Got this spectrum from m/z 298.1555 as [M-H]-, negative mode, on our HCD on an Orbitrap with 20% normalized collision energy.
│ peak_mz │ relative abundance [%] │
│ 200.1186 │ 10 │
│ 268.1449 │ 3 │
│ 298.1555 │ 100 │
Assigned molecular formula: C17H21N3O2
Which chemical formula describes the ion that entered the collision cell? C17H20N3O2-
Top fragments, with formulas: 268.1449 C16H18N3O-, 200.1186 C12H14N3-
Inferred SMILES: Cc1cc(C)c(-c2cc(NC(=O)C3CCOC3)n[nH]2)cc1C
